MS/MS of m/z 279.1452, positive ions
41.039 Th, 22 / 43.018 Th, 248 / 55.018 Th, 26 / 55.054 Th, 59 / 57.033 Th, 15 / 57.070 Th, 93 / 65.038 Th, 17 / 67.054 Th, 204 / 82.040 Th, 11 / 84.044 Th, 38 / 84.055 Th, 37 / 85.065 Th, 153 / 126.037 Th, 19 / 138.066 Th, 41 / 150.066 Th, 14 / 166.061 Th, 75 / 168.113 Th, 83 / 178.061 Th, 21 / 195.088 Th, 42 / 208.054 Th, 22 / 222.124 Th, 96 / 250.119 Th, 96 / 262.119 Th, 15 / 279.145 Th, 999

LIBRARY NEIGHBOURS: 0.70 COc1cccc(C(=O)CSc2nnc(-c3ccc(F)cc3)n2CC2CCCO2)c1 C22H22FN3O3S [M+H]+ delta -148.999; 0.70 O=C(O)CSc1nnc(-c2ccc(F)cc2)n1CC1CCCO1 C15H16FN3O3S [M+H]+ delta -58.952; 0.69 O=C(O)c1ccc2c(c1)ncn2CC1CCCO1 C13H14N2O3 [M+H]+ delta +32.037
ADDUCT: [M+H]+
FORMULA: C13H18N4O3
PRECURSOR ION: C13H19N4O3+
DIAGNOSTIC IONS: 57.070 = butyl cation
SMILES: O=C1CC(C(=O)Nc2cnn(CC3CCCO3)c2)CN1
INSTRUMENT: Orbitrap ID-X, MSn scans merged into one pseudo-MS2
COLLISION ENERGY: merged NCE 20/40/45/60
